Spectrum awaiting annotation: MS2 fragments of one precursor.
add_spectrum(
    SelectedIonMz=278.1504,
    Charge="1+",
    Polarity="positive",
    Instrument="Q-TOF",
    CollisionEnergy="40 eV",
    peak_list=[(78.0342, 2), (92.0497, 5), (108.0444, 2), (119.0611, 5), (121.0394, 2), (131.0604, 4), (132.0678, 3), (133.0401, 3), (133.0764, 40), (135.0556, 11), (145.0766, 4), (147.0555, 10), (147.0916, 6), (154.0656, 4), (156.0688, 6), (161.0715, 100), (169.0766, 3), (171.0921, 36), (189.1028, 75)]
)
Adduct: [M+H]+
Formula: C14H19N3O3
Smiles: CC(NC(=O)c1cccnc1N1CCCCC1)C(=O)O
